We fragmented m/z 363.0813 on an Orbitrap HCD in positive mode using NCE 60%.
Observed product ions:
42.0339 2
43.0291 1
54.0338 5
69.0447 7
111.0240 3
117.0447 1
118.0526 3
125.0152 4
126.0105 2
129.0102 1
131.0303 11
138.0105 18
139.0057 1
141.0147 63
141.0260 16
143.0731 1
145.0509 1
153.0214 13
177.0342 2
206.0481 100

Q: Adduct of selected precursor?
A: [M+H]+
Q: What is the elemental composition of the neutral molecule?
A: C17H13ClF2N4O
Q: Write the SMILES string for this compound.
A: C(Cc1nc(-c2ccc(Cl)cc2)n[nH]1)NC(=O)c1cc(F)cc(F)c1
